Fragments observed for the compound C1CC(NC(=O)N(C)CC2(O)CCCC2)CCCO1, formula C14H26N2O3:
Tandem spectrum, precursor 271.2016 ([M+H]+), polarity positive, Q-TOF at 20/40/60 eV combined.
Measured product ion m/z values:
peak,m/z,Abund,assignment
1,77.0387,83,
2,79.0545,235,C6H7+
3,81.0701,434,C6H9+
4,112.1124,999,C7H14N+
5,130.1231,203,C7H16NO+
6,138.0918,114,C8H12NO+
7,253.1917,758,C14H25N2O2+
8,271.2022,86,C14H27N2O3+
CCS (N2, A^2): 164.4
